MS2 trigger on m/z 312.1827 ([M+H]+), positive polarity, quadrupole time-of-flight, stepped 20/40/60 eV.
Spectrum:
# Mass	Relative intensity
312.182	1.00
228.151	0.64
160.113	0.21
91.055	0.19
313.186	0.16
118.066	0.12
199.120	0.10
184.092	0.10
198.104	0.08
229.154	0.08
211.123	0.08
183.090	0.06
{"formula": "C17H21N5O", "groups": "aniline nitrogen, benzene ring, pyrazole", "smiles": "CCCc1c(NCc2nc(C)no2)cnn1-c1ccccc1C"}
